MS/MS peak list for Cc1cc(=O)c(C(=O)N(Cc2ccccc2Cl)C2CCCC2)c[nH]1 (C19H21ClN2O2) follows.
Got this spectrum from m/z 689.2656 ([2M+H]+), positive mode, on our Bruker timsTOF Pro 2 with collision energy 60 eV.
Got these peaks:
m/z | 277.0745 | 125.0164 | 136.0401 | 210.1064 | 234.0671 | 135.0551 | 142.0420
Rel. Int. | 100 | 94 | 61 | 29 | 24 | 16 | 16
